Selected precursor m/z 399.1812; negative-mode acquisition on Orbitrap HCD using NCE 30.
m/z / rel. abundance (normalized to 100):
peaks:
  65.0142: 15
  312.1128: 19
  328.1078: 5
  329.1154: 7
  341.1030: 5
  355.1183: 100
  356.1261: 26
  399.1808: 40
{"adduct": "[M-H]-", "candidate_formulas": "C22H23F3N4 (+2.5 ppm), C24H24N4O2 (-3.6 ppm), C17H29F4N2O2P (-4.5 ppm); 49 CHNOPSFCl formulas within 5 ppm", "formula": "C24H24N4O2", "fragments": "356.1261 C21H16N4O2-; 355.1183 C21H15N4O2-; 329.1154 C20H15N3O2-; 312.1128 C20H14N3O-; 65.0142 C3HN2-", "smiles": "C1(c2cc(CO)cc(-c3ccccc3)c2)(C(C)C)C(C#N)=C(N)Oc2n[nH]c(C)c21", "name": "SHIN1"}
